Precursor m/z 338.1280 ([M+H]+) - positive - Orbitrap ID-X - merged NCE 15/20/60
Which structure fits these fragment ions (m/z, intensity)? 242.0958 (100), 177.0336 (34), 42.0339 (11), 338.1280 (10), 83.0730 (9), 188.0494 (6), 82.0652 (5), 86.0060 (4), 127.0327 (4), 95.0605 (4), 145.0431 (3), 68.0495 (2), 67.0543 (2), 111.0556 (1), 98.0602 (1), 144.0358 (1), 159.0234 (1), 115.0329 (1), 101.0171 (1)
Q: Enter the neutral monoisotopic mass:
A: 337.1209
Q: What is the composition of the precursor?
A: C14H20N5O3S+
Q: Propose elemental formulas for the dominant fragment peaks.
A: 242.0958 C10H16N3O2S+, 95.0605 C5H7N2+, 86.0060 C3H4NS+, 83.0730 C5H9N+, 82.0652 C5H8N+, 42.0339 C2H4N+
Q: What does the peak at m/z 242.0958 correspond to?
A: C10H16N3O2S+
Q: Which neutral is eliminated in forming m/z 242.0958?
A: C4H4N2O
Q: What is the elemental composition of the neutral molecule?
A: C14H19N5O3S
Q: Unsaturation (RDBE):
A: 8
Q: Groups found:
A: sulfonamide; piperidine; imidazole; pyrimidine
Q: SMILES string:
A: Cc1nc(S(=O)(=O)N2CCCC(Oc3ncccn3)C2)cn1C
